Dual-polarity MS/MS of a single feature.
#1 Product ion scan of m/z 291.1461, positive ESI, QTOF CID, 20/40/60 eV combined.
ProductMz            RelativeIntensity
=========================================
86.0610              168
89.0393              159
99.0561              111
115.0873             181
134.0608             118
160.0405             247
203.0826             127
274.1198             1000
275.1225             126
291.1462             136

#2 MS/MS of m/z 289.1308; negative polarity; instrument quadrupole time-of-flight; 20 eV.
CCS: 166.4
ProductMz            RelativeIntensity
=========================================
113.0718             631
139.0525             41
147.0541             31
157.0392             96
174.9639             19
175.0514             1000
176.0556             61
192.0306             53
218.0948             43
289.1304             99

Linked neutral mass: 290.1388 from 291.1461 as [M+H]+; 290.1381 from 289.1308 as [M-H]-
{"formula": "C14H18N4O3", "fragments": "from the [M-H]- precursor, 218.0948 C11H12N3O2-, 175.0514 C9H7N2O2-, 157.0392 C9H5N2O-, 139.0525 C6H7N2O2-, 113.0718 C5H9N2O-", "smiles": "N1CCN(C(=O)NCc2cccc(C(N)=O)c2)CCC1=O"}
